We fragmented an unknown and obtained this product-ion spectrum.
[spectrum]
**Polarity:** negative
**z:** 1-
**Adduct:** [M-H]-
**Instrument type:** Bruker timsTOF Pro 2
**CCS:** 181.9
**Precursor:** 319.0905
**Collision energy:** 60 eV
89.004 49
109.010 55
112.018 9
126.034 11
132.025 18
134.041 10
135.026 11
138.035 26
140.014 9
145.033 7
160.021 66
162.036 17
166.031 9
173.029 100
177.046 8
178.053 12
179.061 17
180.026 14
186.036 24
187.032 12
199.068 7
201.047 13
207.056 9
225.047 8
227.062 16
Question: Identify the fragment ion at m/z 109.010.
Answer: C6H2FO-
Question: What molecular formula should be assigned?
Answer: C16H14F2N2O3
Question: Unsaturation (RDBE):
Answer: 10
Question: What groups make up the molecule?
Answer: carboxylic acid, phenol, benzene ring, pyrimidine, aryl fluoride
Question: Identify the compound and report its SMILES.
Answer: CC(C)c1nc(C=Cc2c(F)ccc(O)c2F)ncc1C(=O)O
